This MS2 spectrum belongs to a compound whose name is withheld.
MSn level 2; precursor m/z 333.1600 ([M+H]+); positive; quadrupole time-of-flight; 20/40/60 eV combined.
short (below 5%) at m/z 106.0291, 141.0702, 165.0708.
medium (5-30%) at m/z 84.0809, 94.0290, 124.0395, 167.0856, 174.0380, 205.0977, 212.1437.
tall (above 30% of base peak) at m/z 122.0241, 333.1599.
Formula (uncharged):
C21H20N2O2
Proposed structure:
O=C(c1ccc(O)nc1)N1CCC(c2cccc3ccccc23)CC1
